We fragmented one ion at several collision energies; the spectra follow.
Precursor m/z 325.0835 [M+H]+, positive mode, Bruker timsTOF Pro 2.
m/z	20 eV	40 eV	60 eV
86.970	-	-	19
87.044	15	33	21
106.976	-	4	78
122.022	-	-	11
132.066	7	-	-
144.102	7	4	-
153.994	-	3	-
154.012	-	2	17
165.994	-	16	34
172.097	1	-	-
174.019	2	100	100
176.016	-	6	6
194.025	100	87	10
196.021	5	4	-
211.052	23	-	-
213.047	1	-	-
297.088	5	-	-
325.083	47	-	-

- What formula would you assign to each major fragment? 154.012 C7H5FNS+; 87.044 C4H7O2+
- Which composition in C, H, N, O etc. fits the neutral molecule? C12H15F3N2O3S
- Which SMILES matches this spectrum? CCC(NC(=O)C1COCCO1)c1nc(C(F)(F)F)cs1
- Proposed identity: N-{1-[4-(trifluoromethyl)-1,3-thiazol-2-yl]propyl}-1,4-dioxane-2-carboxamide
